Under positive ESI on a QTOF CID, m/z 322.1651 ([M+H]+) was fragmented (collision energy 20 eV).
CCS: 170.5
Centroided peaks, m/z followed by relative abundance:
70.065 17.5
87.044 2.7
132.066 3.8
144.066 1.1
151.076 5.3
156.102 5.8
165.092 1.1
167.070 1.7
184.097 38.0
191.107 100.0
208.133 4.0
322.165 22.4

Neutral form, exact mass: 321.1576
Assign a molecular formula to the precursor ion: C17H24NO5+
Which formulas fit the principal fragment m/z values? 191.107 C12H15O2+, 184.097 C9H14NO3+, 70.065 C4H8N+
Can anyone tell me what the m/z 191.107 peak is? C12H15O2+
What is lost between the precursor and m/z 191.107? C5H9NO3
Which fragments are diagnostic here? 70.065 = pyrrolinium (proline/pyrrolidine immonium)
Which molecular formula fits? C17H23NO5
Number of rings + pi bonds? 7
Structural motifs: amide; methoxy; benzene ring; pyrrolidine
Translate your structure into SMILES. COc1ccc(C2CCCN2C(=O)C2COCCO2)c(OC)c1
